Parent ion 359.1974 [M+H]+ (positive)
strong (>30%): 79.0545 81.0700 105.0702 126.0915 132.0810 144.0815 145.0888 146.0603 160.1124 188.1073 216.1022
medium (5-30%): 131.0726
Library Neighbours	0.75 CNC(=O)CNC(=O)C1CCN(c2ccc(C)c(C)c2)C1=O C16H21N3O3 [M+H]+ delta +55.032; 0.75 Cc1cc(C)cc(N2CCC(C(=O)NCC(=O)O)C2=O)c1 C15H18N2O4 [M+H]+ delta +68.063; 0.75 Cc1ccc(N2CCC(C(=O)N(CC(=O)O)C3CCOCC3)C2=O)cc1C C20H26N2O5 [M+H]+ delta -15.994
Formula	C20H26N2O4
Rdbe	9
Groups	carboxylic acid; amide; lactam; benzene ring
Smiles	c1(C)cc(N2CCC(C(=O)NC3CCC(C(=O)O)CC3)C2=O)ccc1C
Instrument	Bruker timsTOF Pro 2
Collision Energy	60 eV
Ccs	194.3
